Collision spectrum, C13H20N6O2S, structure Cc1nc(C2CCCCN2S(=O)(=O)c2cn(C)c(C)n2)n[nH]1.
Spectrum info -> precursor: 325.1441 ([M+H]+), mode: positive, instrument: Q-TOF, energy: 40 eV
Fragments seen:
[159.0231,100]; [145.0438,91]; [127.0335,53]; [242.0967,50]; [83.0740,36]; [150.1034,27]; [86.0068,22]; [165.1144,20]; [82.0663,18]; [144.0362,16]; [143.0282,13]; [95.0616,12]; [137.0841,10]; [98.0613,9]; [97.0775,9]; [178.1345,8]; [177.0336,8]; [101.0179,6]; [122.0723,4]; [84.0566,4]
CCS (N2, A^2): 172.2
